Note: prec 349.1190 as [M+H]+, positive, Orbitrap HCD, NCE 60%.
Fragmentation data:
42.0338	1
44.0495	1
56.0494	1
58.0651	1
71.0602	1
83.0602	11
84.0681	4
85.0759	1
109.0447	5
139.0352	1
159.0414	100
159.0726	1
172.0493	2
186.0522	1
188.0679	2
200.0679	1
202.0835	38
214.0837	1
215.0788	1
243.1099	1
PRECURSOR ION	C15H20F3N2O2S+
FORMULA	C15H19F3N2O2S
GROUPS	tertiary amine; sulfonamide; benzene ring; piperazine; trifluoromethyl
SMILES	c1ccc(CN2CCN(S(=O)(=O)C3CC3)CC2)cc1C(F)(F)F
